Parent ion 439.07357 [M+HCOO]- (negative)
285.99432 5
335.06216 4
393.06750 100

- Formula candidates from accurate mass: C18H19ClN2O4S (-0.1 ppm), C11H18F3N2O8P (+0.2 ppm), C13H22ClF2O7P (-1.5 ppm), C12H20F2O10S (+2.1 ppm), C13H14ClF3N6O3 (-3.6 ppm); 105 CHNOPSFCl formulas within 5 ppm
- State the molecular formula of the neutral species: C18H19ClN2O4S
- Which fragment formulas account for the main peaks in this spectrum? 393.06750 C18H18ClN2O4S-; 335.06216 C16H16ClN2O2S-; 285.99432 C11H9ClNO4S-
- Please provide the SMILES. Cc1cccc(OCC(=O)Nc2ccc(Cl)c(N3CCCS3(=O)=O)c2)c1
- Instrument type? Orbitrap ID-X
- Energy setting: NCE 20
